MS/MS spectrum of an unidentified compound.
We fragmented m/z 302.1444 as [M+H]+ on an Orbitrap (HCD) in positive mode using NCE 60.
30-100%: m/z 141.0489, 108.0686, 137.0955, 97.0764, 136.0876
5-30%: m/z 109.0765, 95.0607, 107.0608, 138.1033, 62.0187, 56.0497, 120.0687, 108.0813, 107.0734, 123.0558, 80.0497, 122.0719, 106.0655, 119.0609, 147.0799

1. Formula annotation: C15H19N5S
2. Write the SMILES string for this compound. Cc1ccc(NC(=S)NN(C)c2nc(C)cnc2C)cc1
3. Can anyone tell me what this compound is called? 2-(3,6-dimethyl-2-pyrazinyl)-2-methyl-N-(4-methylphenyl)hydrazinecarbothioamide
